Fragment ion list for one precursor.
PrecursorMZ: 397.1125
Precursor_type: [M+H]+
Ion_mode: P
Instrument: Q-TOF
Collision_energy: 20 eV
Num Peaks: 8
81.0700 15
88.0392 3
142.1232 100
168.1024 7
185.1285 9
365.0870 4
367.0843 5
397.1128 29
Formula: C18H25BrN2O3
Smiles: COCC(NC(=O)N1CCOCC2(CCC2)C1)c1cccc(Br)c1
